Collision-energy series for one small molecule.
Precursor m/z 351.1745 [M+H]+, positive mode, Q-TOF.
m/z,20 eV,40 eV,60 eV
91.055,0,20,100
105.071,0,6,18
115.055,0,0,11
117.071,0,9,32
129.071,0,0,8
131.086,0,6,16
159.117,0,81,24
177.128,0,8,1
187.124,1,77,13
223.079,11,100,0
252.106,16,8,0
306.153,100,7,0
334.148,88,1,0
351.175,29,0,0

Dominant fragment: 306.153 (C17H24NO2S+) at low energy, 91.055 (C7H7+) at high energy.
{"formula": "C18H26N2O3S", "smiles": "NC(=O)C1CCN(S(=O)(=O)c2ccc(C3CCCCC3)cc2)CC1"}
